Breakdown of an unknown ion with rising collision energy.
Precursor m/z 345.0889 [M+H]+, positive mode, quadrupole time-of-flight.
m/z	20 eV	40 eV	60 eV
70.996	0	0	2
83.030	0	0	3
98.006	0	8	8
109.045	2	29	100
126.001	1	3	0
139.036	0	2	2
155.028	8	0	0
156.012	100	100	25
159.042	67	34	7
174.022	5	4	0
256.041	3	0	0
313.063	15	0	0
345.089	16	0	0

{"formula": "C15H15F3N2O2S", "smiles": "COCc1nc(C(=O)N(C)C(c2ccccc2)C(F)(F)F)cs1"}
